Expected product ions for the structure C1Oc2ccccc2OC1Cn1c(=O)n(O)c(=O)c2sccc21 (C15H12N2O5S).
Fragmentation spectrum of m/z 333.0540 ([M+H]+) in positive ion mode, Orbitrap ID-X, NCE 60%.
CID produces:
high (>30%): 91.0540 / 93.0697 / 95.0489 / 103.0541 / 121.0283 / 121.0647 / 164.0166. mid (5-30%): 107.0490.
